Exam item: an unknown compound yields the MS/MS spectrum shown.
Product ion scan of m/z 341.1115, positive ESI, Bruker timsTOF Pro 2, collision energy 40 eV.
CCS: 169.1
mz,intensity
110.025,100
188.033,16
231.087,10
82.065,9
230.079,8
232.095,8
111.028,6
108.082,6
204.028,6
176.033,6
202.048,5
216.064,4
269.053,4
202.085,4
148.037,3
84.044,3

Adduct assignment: [M+H]+. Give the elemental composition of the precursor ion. C16H16F3N2O3+. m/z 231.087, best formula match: C11H12F3NO+. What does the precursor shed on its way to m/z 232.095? C5H3NO2. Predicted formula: C16H15F3N2O3. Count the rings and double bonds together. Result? 9. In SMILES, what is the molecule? Cc1cc(C(=O)N2CC(C)(C)Oc3ccc(C(F)(F)F)cc32)no1. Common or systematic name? 2,2-dimethyl-4-(5-methyl-1,2-oxazole-3-carbonyl)-6-(trifluoromethyl)-3,4-dihydro-2H-1,4-benzoxazine.
